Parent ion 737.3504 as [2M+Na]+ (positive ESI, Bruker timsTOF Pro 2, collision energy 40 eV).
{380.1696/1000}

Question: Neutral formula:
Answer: C18H23N5O3
Question: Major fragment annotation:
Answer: 380.1696 C18H23N5NaO3+
Question: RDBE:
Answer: 10
